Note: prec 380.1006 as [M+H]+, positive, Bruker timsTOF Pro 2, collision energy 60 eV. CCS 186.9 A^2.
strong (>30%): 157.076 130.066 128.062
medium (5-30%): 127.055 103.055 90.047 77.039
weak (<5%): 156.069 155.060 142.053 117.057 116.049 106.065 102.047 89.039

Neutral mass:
379.0925
What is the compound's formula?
C19H17N5S2
Assign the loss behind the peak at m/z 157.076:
C9H9N3S2
Molecular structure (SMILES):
c1csc(-c2nnc(SCc3ccc(-n4cccn4)cc3)n2C2CC2)c1
